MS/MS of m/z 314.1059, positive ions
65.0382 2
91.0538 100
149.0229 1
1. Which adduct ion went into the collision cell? [M+H]+
2. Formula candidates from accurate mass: C17H16ClN3O (+1.4 ppm), C14H17ClFN3O2 (-2.3 ppm), C15H21ClNO2P (-3.9 ppm); 23 CHNOPSFCl formulas within 5 ppm
3. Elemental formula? C17H16ClN3O
4. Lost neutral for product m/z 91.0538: C10H10ClN3O
5. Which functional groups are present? nitrile; urea; benzene ring; aryl chloride
6. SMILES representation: N#CCCN(Cc1ccccc1)C(=O)Nc1ccc(Cl)cc1
7. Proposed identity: 1-benzyl-3-(4-chlorophenyl)-1-(2-cyanoethyl)urea
8. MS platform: Orbitrap ID-X
9. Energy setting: 60% (normalized)
